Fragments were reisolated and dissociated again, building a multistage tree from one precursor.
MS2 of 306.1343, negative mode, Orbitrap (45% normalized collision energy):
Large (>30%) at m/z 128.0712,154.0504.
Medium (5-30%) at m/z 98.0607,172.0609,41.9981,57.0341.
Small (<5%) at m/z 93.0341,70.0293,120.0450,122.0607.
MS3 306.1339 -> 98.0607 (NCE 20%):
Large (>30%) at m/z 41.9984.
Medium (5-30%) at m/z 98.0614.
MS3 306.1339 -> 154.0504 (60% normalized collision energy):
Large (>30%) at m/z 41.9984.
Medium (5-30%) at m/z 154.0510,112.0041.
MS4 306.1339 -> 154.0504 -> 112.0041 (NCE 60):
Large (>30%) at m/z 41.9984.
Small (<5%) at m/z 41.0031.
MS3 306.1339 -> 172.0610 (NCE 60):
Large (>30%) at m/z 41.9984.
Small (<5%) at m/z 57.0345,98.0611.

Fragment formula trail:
C16H20NO5- -(C11H12O4)-> C5H8NO-
C16H20NO5- -(C9H12O2)-> C7H8NO3- -(C3H6)-> C4H2NO3-
C16H20NO5- -(C9H10O)-> C7H10NO4-
{"adduct": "[M-H]-", "formula": "C16H21NO5", "smiles": "CCOc1ccccc1CNC(=O)C1CC(C)C(C(=O)O)O1"}
